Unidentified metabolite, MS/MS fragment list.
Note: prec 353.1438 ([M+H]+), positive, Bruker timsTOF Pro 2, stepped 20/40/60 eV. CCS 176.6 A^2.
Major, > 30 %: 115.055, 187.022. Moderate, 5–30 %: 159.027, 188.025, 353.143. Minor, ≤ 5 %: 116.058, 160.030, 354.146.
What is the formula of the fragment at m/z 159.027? C10H7S+. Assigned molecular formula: C19H20N4OS. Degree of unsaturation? 12. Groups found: amide; benzene ring; piperidine; thiophene. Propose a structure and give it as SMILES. O=C(c1sccc1-c1ccccc1)N1CCC(Cn2ccnn2)CC1.
